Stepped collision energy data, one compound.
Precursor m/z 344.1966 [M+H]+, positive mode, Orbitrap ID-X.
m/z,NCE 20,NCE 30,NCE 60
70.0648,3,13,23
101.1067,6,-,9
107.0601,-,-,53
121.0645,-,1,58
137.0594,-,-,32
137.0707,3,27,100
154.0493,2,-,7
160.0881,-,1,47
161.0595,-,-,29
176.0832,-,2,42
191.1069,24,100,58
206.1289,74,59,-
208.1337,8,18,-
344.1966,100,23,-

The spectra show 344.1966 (C19H26N3O3+) as the strongest signal at low energy, with 137.0707 (C7H9N2O+) taking its place at high energy.
1. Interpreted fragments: 208.1337 C12H18NO2+, 206.1289 C11H16N3O+, 191.1069 C12H15O2+, 176.0832 C11H12O2+, 161.0595 C10H9O2+, 160.0881 C11H12O+, 137.0707 C7H9N2O+, 137.0594 C8H9O2+
2. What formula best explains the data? C19H25N3O3
3. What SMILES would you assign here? COc1ccc(C2CCCN2Cc2n[nH]c3c2COCC3)c(OC)c1
